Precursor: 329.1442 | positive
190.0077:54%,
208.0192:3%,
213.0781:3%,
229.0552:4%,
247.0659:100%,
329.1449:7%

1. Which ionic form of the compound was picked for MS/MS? [M+H]+
2. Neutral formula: C17H20N4OS
3. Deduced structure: O=C(c1csc(-c2ncccn2)n1)N(C1CCCCC1)C1CC1
4. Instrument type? Bruker timsTOF Pro 2
5. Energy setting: 20 eV
6. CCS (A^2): 179.4
